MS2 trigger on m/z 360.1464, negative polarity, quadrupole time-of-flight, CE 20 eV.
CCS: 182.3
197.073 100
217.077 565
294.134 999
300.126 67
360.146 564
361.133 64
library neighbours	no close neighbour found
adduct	[M+HCOO]-
formula	C16H18FN5O
fragments	300.126 C15H15FN5O-; 294.134 C16H16N5O-
smiles	Cn1cnnc1CC1(O)CCCN(c2ccc(C#N)cc2F)C1
